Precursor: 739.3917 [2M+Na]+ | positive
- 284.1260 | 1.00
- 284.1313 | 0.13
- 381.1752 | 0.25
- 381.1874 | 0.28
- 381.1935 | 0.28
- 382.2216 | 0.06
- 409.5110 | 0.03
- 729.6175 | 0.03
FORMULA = C19H26N4O3
SMILES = COc1ccc(C)cc1CC(=O)N1CCCC(O)(Cc2nncn2C)C1
INSTRUMENT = Bruker timsTOF Pro 2
COLLISION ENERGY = 60 eV
CCS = 257.1
